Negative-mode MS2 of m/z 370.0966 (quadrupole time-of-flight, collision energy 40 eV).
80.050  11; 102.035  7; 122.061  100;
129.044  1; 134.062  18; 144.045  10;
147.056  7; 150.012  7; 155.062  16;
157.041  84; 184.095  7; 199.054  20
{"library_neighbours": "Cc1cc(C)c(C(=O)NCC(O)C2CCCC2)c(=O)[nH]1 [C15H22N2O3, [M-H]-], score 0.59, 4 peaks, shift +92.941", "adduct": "[M-H]-", "candidate_formulas": "C19H18ClN3O3 (+0.6 ppm), C13H22FNO8S (-3.1 ppm), C16H18FNO8 (+6.0 ppm), C8H21F3N5O4PS (+9.4 ppm), C11H19F2N5O5S (-9.8 ppm); 113 CHNOPSFCl formulas within 10 ppm", "formula": "C19H18ClN3O3", "smiles": "Cc1cc(C)c(CNC(=O)c2c(-c3ccccc3Cl)noc2C)c(=O)[nH]1"}
